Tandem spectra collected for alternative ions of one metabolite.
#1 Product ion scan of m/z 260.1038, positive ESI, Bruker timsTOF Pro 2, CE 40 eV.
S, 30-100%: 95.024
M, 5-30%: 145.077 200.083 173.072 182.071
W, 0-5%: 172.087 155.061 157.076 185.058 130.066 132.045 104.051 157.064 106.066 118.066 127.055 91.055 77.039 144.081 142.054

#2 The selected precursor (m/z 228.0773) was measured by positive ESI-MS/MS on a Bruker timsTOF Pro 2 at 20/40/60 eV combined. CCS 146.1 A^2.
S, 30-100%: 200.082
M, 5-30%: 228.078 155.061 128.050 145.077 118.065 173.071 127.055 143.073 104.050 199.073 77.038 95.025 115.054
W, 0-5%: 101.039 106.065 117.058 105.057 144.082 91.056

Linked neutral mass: 259.0965 from 260.1038 as [M+H]+; 259.0962 from 228.0773 as [M+H-CH3OH]+
Formula: C13H13N3O3
Fragments: from the [M+H]+ precursor, 200.083 C11H10N3O+; 182.071 C11H8N3+; 172.087 C10H10N3+; 95.024 C4H3N2O+
Smiles: COC(=O)Cc1cccc(NC(=O)c2cc[nH]n2)c1
